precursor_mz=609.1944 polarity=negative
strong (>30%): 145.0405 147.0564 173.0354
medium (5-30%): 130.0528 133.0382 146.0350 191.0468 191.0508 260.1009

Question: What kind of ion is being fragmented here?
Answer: [2M-H]-
Question: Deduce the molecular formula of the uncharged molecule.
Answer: C14H15N3O5
Question: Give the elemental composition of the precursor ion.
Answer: C28H29N6O10-
Question: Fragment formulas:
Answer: 173.0354 C9H5N2O2-; 147.0564 C8H7N2O-; 145.0405 C8H5N2O-; 130.0528 C5H8NO3-
Question: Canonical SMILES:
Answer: O=C(O)C1COCCN1C(=O)Cn1c(=O)[nH]c2ccccc21
Question: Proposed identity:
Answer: 4-[2-(2-oxo-2,3-dihydro-1H-1,3-benzodiazol-1-yl)acetyl]morpholine-3-carboxylic acid
Question: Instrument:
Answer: Bruker timsTOF Pro 2
Question: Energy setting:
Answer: 60 eV
Question: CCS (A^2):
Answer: 225.8
